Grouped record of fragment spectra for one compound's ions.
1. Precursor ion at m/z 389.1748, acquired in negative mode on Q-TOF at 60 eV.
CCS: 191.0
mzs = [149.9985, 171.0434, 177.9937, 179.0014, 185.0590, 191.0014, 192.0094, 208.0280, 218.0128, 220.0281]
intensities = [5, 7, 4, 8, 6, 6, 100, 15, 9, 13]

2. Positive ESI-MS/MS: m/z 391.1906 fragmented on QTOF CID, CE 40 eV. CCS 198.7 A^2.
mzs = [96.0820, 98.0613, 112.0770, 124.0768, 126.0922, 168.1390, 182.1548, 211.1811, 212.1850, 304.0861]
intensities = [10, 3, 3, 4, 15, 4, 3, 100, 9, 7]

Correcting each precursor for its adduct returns 390.1821 from 389.1748 as [M-H]-; 390.1833 from 391.1906 as [M+H]+.
Formula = C20H27ClN4O2
Fragments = from the [M+H]+ precursor, 304.0861 C15H15ClN3O2+, 211.1811 C12H23N2O+, 168.1390 C10H18NO+, 126.0922 C7H12NO+, 96.0820 C6H10N+
Smiles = CC(C)C(C)NC(=O)C1CCN(Cc2nc3ccc(Cl)cc3c(=O)[nH]2)CC1
Name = 1-[(6-chloro-4-oxo-3,4-dihydroquinazolin-2-yl)methyl]-N-(3-methylbutan-2-yl)piperidine-4-carboxamide
